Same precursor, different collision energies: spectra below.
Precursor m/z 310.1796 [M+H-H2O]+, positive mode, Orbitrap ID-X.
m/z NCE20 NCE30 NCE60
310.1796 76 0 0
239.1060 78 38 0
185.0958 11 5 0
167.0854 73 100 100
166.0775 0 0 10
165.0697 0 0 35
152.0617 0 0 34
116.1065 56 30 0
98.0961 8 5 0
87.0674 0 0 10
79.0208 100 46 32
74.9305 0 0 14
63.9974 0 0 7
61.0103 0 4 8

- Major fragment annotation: 239.1060 C16H15O2+; 185.0958 C13H13O+; 167.0854 C13H11+; 166.0775 C13H10+; 165.0697 C13H9+; 116.1065 C6H14NO+
- Give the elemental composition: C20H25NO3
- Chemotaxonomic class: Diphenylmethanes
- Can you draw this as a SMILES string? CCN(CC)CCOC(=O)C(O)(c1ccccc1)c1ccccc1
- Structure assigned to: Benactyzine
